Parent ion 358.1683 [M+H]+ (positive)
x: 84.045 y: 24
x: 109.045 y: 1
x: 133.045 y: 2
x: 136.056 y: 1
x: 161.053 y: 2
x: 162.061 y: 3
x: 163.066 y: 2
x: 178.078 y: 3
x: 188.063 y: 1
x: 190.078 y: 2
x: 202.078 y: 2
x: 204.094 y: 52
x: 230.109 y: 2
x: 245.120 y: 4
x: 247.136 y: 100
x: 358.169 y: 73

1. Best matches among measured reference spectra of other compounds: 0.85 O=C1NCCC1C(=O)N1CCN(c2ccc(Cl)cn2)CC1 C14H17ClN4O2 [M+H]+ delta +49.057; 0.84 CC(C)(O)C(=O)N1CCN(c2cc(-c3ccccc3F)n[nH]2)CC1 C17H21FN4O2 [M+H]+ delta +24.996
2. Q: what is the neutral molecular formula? C18H20FN5O2
3. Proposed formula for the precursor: C18H21FN5O2+
4. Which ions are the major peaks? 84.045 C4H6NO+
5. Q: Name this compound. (5R)-5-{4-[3-(2-fluorophenyl)-1H-pyrazol-5-yl]piperazine-1-carbonyl}pyrrolidin-2-one
6. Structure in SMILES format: O=C1CCC(C(=O)N2CCN(c3cc(-c4ccccc4F)n[nH]3)CC2)N1
7. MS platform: Bruker timsTOF Pro 2
8. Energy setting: stepped 20/40/60 eV
9. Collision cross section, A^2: 178.1
